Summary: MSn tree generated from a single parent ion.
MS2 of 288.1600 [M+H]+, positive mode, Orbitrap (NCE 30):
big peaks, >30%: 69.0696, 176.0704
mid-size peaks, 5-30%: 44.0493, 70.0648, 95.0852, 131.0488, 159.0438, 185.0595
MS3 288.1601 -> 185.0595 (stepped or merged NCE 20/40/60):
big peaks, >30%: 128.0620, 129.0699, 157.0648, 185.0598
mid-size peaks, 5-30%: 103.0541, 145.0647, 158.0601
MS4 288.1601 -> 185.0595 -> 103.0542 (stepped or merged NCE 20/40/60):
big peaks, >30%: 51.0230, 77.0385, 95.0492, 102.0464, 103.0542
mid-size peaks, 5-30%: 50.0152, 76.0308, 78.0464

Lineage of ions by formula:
C17H22NO3+ -(C5H13NO)-> C12H9O2+ -(C4H2O2)-> C8H7+
formula	C17H21NO3
smiles	CC1CC(NC(=O)Cc2coc3ccccc23)CC(C)O1
